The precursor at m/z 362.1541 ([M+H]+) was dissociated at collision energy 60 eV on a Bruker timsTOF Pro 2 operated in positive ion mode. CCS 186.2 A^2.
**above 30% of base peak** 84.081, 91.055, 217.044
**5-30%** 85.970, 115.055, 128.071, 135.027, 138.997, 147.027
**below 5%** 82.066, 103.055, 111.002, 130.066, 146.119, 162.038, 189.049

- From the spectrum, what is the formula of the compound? C18H23N3O3S
- Elucidated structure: O=C(Nc1ncc(Cc2ccccc2)s1)N1CCCC(OCCO)C1
